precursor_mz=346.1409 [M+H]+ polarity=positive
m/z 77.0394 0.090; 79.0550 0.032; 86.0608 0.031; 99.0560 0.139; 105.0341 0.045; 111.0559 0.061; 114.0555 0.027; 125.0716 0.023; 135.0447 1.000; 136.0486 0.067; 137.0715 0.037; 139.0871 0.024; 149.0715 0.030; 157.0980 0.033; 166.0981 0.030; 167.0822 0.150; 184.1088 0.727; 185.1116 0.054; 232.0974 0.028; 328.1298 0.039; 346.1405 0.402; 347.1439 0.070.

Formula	C17H19N3O5
Fragments	184.1088 C8H14N3O2+; 167.0822 C8H11N2O2+; 135.0447 C8H7O2+
Groups	amide; benzene ring; pyrazole
Smiles	Cn1cc(OC2COCC2NC(=O)Cc2ccc3c(c2)OCO3)cn1
Name	2-(1,3-dioxaindan-5-yl)-N-[(3S,4S)-4-[(1-methyl-1H-pyrazol-4-yl)oxy]oxolan-3-yl]acetamide
Instrument	Bruker timsTOF Pro 2
Collision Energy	stepped 20/40/60 eV
Ccs	172.2
